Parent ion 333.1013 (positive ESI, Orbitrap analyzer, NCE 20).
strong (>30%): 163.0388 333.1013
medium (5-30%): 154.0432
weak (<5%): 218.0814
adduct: [M+H]+
candidate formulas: C15H16N4O3S (-0.9 ppm), C12H14F2N4O5 (+2.4 ppm), C14H20O7S (+3.2 ppm); 38 CHNOPSFCl formulas within 5 ppm
formula: C15H16N4O3S
fragments: 163.0388 C9H7O3+; 154.0432 C6H8N3S+
smiles: Cc1nnc(N2CC(NC(=O)c3cccc4c3OCCO4)C2)s1
